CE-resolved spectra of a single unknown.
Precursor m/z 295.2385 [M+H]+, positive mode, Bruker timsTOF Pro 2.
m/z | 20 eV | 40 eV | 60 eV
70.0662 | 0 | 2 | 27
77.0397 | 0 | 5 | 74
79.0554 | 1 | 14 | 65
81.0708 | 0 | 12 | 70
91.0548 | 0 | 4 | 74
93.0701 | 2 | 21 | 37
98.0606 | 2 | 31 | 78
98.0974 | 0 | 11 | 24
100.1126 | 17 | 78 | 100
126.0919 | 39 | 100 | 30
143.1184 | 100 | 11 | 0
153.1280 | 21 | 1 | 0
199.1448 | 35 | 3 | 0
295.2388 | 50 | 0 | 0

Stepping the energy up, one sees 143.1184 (C7H15N2O+) lose its lead to 100.1126 (C6H14N+).
- State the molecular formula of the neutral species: C17H30N2O2
- Propose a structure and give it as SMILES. C=C(C)CN(CC)C(=O)NC1CCOC2(CCCCC2)C1
